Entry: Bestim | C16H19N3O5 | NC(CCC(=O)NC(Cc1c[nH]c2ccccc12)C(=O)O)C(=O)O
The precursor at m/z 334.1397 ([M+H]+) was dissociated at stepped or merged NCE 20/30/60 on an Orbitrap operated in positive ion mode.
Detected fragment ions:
84.044[22] "C4H6NO+" / 118.065[21] "C8H8N+" / 130.050[5] "C5H8NO3+" / 130.065[3] "C9H8N+" / 132.081[7] "C9H10N+"
142.065[3] "C10H8N+" / 143.073[3] "C10H9N+" / 144.081[12] "C10H10N+" / 146.060[48] / 159.092[9] "C10H11N2+"
170.060[5] "C11H8NO+" / 188.071[100] "C11H10NO2+" / 205.097[27] "C11H13N2O2+" / 225.103[6] "C14H13N2O+" / 334.141[2] "C16H20N3O5+"
